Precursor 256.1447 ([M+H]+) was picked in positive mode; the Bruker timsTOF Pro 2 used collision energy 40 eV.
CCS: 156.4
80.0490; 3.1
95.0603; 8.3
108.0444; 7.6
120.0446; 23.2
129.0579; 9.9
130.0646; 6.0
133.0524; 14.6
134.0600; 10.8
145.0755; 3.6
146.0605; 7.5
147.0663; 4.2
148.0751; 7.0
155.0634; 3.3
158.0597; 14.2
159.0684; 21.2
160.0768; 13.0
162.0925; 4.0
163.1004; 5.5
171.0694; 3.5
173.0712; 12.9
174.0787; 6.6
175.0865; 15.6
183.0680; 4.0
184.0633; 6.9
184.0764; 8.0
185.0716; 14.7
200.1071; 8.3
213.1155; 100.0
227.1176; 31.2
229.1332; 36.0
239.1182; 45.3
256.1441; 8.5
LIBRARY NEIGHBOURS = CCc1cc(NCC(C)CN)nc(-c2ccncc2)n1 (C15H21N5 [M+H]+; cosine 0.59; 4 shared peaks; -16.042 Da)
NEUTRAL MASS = 255.1372
FORMULA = C15H17N3O
SMILES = CCC1CN(Cc2cncnc2)c2ccccc2O1
